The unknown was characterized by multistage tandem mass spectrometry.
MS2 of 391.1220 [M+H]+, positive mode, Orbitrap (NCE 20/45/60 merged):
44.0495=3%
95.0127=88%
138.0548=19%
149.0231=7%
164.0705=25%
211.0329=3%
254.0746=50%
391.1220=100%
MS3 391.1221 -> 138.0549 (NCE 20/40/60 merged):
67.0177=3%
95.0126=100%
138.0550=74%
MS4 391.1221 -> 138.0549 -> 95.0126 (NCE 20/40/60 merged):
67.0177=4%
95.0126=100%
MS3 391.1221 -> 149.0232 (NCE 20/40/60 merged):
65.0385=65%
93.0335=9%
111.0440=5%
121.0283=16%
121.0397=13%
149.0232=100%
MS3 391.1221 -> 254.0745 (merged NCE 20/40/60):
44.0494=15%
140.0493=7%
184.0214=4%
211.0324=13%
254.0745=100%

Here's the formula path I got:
C21H19N4O2S+ -(C14H11N3S)-> C7H8NO2+ -(C2H5N)-> C5H3O2+
C21H19N4O2S+ -(C7H7NO2)-> C14H12N3S+
{"formula": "C21H18N4O2S", "smiles": "c12c(-c3ccccc3)csc1ncnc2N1CCN(C(=O)c2ccco2)CC1"}
